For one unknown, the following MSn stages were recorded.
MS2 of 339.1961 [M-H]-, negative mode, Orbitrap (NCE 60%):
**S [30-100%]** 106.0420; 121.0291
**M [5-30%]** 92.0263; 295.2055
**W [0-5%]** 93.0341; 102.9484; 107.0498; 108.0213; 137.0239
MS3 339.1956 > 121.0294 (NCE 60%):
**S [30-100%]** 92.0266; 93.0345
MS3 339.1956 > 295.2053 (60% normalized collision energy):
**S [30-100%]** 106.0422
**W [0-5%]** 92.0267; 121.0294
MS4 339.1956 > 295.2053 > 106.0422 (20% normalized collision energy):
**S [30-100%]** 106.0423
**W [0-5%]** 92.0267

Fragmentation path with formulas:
C22H27O3- -(C15H22O)-> C7H5O2-
C22H27O3- -(CO2)-> C21H27O- -(C14H21)-> C7H6O-
{"formula": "C22H28O3", "class": "Phenylpropanoids and polyketides > Stilbenes", "smiles": "CCCCCCCc1ccc(CCc2cccc(O)c2C(=O)O)cc1"}
